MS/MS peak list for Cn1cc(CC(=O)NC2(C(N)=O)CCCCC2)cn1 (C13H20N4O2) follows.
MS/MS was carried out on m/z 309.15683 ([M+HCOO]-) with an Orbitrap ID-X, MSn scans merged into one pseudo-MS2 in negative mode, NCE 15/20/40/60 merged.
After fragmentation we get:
Peak m/z|Rel. Int. [%]|label
41.99838|26|CNO-
44.99771|95|
121.04076|8|C6H5N2O-
124.07678|2|C7H10NO-
141.10333|100|C7H13N2O-
245.14060|3|C13H17N4O-
263.15132|41|C13H19N4O2-
